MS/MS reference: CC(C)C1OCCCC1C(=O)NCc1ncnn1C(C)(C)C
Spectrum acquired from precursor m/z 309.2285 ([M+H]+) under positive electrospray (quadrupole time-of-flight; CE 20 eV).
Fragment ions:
99.067  16, 127.112  3, 155.107  8, 181.109  3,
235.156  19, 253.167  100, 309.230  7
